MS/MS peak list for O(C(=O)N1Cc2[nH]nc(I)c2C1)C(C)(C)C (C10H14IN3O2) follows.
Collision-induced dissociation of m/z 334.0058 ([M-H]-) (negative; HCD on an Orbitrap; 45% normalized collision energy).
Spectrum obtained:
[41.998,7%] CNO-
[126.905,100%] I-
[133.028,3%] C6H3N3O-
[205.934,3%] C4H3IN2-
[233.953,70%] C5H5IN3-
[259.933,5%] C6H3IN3O-
[277.944,5%] C6H5IN3O2-
[334.007,3%] C10H13IN3O2-
